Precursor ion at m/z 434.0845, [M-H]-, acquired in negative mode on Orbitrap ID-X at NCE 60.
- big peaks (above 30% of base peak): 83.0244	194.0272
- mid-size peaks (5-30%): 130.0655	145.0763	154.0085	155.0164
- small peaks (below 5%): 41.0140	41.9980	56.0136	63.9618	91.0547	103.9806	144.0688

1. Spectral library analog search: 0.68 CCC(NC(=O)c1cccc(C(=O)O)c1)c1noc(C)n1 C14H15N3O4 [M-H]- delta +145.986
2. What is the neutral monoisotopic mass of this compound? 435.0923
3. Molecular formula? C19H21N3O5S2
4. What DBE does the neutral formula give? 11
5. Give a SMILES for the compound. Cc1ccc(S(=O)(=O)Cc2noc(CCNS(=O)(=O)c3ccc(C)cc3)n2)cc1
6. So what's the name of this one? 4-METHYL-N-(2-{3-[(4-METHYLBENZENESULFONYL)METHYL]-1,2,4-OXADIAZOL-5-YL}ETHYL)BENZENE-1-SULFONAMIDE
